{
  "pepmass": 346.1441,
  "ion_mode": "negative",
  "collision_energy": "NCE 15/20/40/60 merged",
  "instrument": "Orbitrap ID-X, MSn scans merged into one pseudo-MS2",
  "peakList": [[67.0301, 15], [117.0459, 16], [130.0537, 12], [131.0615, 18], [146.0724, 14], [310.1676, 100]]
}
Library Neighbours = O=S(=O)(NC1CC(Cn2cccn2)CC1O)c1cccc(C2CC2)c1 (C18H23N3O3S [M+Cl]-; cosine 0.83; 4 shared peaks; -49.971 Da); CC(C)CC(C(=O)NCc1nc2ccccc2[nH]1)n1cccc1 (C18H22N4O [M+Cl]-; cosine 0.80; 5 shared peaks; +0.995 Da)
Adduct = [M+Cl]-
Neutral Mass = 311.1746
Candidate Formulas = C17H21N5O (+0.3 ppm), C9H25N7O3S (+2.4 ppm), C16H25NO5 (+4.6 ppm); 9 CHNOPSFCl formulas within 5 ppm
Formula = C17H21N5O
Precursor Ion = C17H21ClN5O-
Fragments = 310.1676 C17H20N5O-; 146.0724 C8H8N3-; 131.0615 C8H7N2-; 117.0459 C7H5N2-; 67.0301 C3H3N2-
Neutral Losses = ClH (hydrogen chloride) to 310.1676
Smiles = OC1CC(Cn2cccn2)CC1NCc1cccc2cn[nH]c12
